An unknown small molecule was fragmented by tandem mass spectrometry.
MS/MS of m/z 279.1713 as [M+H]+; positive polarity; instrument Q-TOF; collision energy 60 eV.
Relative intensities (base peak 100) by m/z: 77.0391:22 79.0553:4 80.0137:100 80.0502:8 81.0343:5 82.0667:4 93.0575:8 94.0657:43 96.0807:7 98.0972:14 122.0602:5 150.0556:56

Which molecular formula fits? C15H22N2O3
What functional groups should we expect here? amide, morpholine
Top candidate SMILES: N1(C(=O)c2onc3c2CCCC3)CCOC(C)(CC)C1
